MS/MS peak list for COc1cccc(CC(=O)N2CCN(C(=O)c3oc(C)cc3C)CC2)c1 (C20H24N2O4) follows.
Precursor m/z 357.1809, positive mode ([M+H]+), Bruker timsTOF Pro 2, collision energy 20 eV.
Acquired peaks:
质荷比;相对强度 [%]
123.044;100
209.129;96
357.182;67
261.124;53
271.097;20
113.071;18
233.128;8
121.065;7
